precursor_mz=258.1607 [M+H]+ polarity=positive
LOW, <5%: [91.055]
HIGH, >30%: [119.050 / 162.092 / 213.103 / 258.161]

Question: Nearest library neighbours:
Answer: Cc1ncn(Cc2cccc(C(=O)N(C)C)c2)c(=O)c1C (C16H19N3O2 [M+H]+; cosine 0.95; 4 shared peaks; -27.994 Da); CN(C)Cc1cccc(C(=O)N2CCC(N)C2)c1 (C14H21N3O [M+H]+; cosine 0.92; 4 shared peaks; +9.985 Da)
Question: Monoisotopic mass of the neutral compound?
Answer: 257.1528
Question: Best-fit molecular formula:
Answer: C15H19N3O
Question: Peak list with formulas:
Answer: 213.103 C13H13N2O+; 162.092 C10H12NO+; 119.050 C8H7O+
Question: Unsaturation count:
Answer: 8
Question: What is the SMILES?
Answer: CCNC(=O)c1cccc(Cn2nc(C)cc2C)c1
Question: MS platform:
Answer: Bruker timsTOF Pro 2
Question: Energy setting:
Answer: 20 eV
Question: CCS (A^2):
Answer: 164.6
